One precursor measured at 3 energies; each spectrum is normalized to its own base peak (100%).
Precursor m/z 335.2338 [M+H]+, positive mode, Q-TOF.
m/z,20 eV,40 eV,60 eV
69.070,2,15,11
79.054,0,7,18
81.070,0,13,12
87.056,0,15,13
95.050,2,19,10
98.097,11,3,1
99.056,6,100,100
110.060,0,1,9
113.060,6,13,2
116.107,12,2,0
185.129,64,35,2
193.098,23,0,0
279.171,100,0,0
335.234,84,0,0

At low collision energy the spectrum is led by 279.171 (C15H23N2O3+); at high energy, 99.056 (C4H7N2O+) takes over.
Question: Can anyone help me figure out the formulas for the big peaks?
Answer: 279.171 C15H23N2O3+; 193.098 C10H13N2O2+; 185.129 C9H17N2O2+; 116.107 C6H14NO+; 113.060 C6H9O2+; 99.056 C4H7N2O+; 98.097 C6H12N+; 95.050 C6H7O+
Question: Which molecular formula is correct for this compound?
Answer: C19H30N2O3
Question: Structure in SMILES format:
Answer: CC(C)(C)c1ccccc1OCCNC(=O)N1CC(C(C)(C)O)C1
